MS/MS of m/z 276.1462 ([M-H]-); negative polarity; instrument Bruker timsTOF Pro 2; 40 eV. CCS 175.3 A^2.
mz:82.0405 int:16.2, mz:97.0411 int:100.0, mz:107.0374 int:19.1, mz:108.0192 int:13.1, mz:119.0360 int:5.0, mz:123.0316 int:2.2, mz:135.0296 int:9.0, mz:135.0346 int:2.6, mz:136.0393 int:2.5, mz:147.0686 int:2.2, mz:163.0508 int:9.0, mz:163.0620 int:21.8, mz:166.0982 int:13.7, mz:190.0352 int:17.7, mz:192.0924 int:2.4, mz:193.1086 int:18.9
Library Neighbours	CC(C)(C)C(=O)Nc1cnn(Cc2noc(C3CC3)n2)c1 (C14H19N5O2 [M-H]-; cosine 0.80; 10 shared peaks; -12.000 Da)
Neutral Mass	277.1539
Candidate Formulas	C13H19N5O2 (-1.4 ppm), C8H20ClN9 (+1.6 ppm), C12H23NO6 (+3.4 ppm), C11H18F3N5 (+7.4 ppm), C11H24N3O3P (-7.4 ppm); 10 CHNOPSFCl formulas within 10 ppm
Formula	C13H19N5O2
Fragments	190.0352 C7H4N5O2-; 166.0982 C8H12N3O-; 163.0620 C7H7N4O-; 119.0360 C5H3N4-; 108.0192 C4H2N3O-; 97.0411 C4H5N2O-; 82.0405 C3H4N3-
Groups	amide, pyrazole
Smiles	CCc1nc(Cn2cc(NC(=O)C(C)(C)C)cn2)no1
